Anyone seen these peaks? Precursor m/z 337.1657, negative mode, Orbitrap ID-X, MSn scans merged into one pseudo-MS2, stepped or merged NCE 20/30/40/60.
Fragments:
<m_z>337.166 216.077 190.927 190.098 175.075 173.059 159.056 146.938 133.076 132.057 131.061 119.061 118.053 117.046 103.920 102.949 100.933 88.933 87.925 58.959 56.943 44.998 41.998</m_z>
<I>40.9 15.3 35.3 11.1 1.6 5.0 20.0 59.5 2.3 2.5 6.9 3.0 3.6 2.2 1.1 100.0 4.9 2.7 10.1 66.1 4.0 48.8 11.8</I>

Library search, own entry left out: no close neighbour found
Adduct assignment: [M-H]-
Enter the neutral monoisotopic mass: 338.1743
Candidate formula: C19H22N4O2
Is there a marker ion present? 41.998 = cyanate
Structure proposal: Cc1ccc(N2CC(NC(=O)NCc3ccccn3)CC2=O)cc1C
